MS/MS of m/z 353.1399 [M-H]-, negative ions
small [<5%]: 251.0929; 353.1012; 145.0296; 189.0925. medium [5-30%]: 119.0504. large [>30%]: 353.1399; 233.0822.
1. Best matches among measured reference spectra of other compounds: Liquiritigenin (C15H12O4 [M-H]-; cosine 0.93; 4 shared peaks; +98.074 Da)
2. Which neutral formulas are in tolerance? C14H22N6O3S (-0.7 ppm), C21H22O5 (+1.3 ppm), C14H19F5N4O (-2.0 ppm), C13H26N2O7S (+3.1 ppm), C14H25ClF2N4S (+4.3 ppm); 30 CHNOPSFCl formulas within 5 ppm
3. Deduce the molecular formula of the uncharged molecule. C21H22O5
4. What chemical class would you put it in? Phenylpropanoids and polyketides > Flavonoids > Flavans
5. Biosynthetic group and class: Shikimates and Phenylpropanoids > Flavonoids > Flavanones
6. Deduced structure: COc1cc(O)c(CC=C(C)C)c2c1C(=O)CC(c1ccc(O)cc1)O2
7. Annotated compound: Isoxanthohumol(Sophora)
8. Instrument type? Orbitrap ID-X
9. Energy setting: NCE 20%
